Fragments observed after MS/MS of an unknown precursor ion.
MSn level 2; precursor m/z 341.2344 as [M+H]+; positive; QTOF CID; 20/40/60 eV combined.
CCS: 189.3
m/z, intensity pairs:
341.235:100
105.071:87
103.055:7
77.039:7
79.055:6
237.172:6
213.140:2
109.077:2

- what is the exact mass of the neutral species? 340.2263
- Formula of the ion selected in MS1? C20H29N4O+
- Interpreted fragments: 105.071 C8H9+, 103.055 C8H7+, 77.039 C6H5+
- Annotate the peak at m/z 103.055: C8H7+
- Assign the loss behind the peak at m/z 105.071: C12H20N4O
- Which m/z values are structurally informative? 77.039 = phenyl
- Assigned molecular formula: C20H28N4O
- Degree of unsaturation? 9
- Functional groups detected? amide, primary amine, benzene ring, pyrrolidine, pyrazole
- 2D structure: Cc1ccc(Cn2nc(C)c(CCC(=O)N3CCC(N)C3)c2C)cc1
